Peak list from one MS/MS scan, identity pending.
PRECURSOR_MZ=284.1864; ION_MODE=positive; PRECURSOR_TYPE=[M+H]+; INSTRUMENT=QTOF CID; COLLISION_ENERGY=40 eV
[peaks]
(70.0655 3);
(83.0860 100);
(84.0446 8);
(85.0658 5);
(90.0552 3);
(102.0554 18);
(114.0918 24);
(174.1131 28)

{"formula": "C15H25NO4", "smiles": "O=C(O)CCN(C(=O)C1CCCCC1)C1CCOCC1"}
